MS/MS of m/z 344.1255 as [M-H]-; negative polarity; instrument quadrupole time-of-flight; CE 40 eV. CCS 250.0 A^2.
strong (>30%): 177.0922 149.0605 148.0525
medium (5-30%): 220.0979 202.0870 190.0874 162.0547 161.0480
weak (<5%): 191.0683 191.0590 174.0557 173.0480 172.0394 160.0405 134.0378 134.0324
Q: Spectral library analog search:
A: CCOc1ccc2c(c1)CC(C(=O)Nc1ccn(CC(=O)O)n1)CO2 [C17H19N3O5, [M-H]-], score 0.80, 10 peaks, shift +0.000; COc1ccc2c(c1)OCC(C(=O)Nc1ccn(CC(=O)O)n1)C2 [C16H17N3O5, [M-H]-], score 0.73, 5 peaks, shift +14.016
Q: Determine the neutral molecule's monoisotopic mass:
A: 345.1325
Q: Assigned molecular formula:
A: C17H19N3O5
Q: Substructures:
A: carboxylic acid; amide; benzene ring; pyrazole
Q: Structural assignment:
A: CCOc1cccc2c1OCC(C(=O)Nc1ccn(CC(=O)O)n1)C2
